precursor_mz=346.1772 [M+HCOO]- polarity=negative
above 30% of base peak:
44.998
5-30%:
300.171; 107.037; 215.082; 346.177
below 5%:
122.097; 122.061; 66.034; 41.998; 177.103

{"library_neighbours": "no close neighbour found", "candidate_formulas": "C17H23N3O2 (-0.1 ppm), C8H25FN7O2P (-0.5 ppm), C9H25ClFN7O (-1.1 ppm), C12H26F3N3S (-3.2 ppm); 9 CHNOPSFCl formulas within 5 ppm", "formula": "C17H23N3O2", "smiles": "COc1ccc(NC(=O)NCC#CCN2CCCCC2)cc1", "instrument": "Orbitrap ID-X", "collision_energy": "NCE 15/20/60 merged"}
